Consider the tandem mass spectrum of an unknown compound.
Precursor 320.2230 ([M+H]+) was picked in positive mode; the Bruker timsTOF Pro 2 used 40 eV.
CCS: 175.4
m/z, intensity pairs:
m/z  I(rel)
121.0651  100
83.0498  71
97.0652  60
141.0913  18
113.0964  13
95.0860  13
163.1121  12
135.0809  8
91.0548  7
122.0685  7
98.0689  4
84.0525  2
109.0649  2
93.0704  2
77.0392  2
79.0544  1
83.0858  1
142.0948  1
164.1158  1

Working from [M+H]+: M = 320.2230 - 1.0073 = 319.2157 Da.
Neutral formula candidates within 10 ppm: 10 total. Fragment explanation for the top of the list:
C19H29NO3 +3.1 ppm, 73%
C13H30N5O2P +6.3 ppm, 36%
C12H26FN7O2 +7.9 ppm, 34%
Top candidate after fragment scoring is C19H29NO3 at +3.1 ppm with RDBE 6.
Fragment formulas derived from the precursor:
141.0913 C8H13O2+, loss of C11H17NO
121.0651 C8H9O+, loss of C11H21NO2
113.0964 C7H13O+, loss of C12H17NO2
97.0652 C6H9O+, loss of C13H21NO2
83.0498 C5H7O+, loss of C14H23NO2
Here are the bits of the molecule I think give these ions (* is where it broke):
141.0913 *C(=O)C(C)C1CCOCC1
121.0651 *Cc1cccc(OC)c1
113.0964 *C(C)C1CCOCC1
97.0652 *C(*)C1CCOCC1
Solution: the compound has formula C19H29NO3 and SMILES COc1cccc(CC(C)(C)NC(=O)C(C)C2CCOCC2)c1.
